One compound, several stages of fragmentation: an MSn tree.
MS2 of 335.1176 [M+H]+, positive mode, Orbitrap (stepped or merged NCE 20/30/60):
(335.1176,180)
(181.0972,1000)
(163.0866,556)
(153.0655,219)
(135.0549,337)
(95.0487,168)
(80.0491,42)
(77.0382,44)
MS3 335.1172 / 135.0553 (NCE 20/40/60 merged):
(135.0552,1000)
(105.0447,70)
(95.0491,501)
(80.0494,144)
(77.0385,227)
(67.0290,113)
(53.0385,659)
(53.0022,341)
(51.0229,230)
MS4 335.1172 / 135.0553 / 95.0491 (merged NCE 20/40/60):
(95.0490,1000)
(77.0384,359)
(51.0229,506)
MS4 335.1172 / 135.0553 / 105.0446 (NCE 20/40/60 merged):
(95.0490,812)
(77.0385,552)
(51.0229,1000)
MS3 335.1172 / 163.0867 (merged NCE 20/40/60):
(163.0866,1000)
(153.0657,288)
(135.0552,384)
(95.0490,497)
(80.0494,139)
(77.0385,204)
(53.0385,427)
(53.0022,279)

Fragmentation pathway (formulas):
C15H19N4O3S+, minus C8H12N2O2S gives C7H7N2O+, minus CN2 gives C6H7O+
C15H19N4O3S+, minus C8H12N2O2S gives C7H7N2O+, minus CH2O gives C6H5N2+
C15H19N4O3S+, minus C6H8N2O2S gives C9H11N2O+
{"formula": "C15H18N4O3S", "smiles": "CCn1nc(C(=O)Nc2ccnc(S(C)(=O)=O)c2)cc1C1CC1"}
